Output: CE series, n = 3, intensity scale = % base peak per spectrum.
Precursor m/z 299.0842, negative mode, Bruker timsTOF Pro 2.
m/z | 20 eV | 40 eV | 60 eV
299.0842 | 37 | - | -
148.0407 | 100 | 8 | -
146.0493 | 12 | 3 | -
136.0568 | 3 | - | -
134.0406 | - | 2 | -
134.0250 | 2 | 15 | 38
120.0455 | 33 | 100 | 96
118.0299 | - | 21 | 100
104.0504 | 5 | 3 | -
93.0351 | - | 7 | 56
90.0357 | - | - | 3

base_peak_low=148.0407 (C8H6NO2-); base_peak_high=118.0299 (C7H4NO-)
adduct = [M-H]-
fragments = 148.0407 C8H6NO2-; 134.0250 C7H4NO2-; 120.0455 C7H6NO-; 118.0299 C7H4NO-
formula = C16H13FN2O3
smiles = O=C(Cn1c(=O)oc2ccccc21)NCc1ccc(F)cc1
